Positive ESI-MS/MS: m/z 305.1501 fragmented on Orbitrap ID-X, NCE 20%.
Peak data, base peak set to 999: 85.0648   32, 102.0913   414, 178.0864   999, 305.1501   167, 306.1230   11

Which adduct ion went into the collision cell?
[M+H-H2O]+
Empirical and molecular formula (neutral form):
C16H22N2O5
Top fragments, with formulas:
178.0864 C10H12NO2+; 102.0913 C5H12NO+; 85.0648 C5H9O+
RDBE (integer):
7
Connectivity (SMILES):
CC(O)(CNC(=O)NC1CCOCC1)c1ccc2c(c1)OCO2
